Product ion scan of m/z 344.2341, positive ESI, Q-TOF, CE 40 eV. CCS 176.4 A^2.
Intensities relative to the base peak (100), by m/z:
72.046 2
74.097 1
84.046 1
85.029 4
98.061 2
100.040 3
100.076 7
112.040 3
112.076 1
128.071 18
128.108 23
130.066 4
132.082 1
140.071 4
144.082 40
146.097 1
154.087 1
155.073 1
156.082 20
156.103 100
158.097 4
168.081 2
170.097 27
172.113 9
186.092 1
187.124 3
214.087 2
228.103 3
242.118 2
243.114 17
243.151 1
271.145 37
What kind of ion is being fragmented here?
[M+H]+
Neutral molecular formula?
C20H29N3O2
Predicted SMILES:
CCN(CC)C(=O)CCC(=O)N1CCCN2c3ccccc3CC2C1
